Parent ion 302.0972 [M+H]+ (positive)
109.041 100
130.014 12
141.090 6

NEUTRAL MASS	301.0896
CANDIDATE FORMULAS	C12H16FN3O3S (+0.9 ppm), C10H18F3N3S2 (+1.7 ppm), C9H17F2N3O4S (-2.9 ppm), C7H17ClFN7OS (+3.8 ppm), C12H16F5NS (-8.1 ppm); 47 CHNOPSFCl formulas within 10 ppm
FORMULA	C12H16FN3O3S
PRECURSOR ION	C12H17FN3O3S+
SMILES	CCC1C(=O)NCCCN1S(=O)(=O)c1cncc(F)c1
INSTRUMENT	Bruker timsTOF Pro 2
COLLISION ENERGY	40 eV
CCS	182.3
